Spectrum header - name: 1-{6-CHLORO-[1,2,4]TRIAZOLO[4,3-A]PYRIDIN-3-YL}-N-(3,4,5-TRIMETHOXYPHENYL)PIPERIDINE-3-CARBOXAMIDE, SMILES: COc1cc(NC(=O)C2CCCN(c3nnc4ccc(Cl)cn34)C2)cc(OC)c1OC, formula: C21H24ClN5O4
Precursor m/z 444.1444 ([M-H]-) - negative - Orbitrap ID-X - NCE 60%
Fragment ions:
m/e          I
-------------------------
152.0345     100.0
167.0582     59.4
179.0215     15.5
193.0282     11.3
